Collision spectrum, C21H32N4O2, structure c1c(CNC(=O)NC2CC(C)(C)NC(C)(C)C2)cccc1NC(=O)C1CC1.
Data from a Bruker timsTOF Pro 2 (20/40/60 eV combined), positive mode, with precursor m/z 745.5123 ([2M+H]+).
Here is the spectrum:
140.1441	4
157.1695	9
183.1488	3
373.2603	100
Collision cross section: 274.3
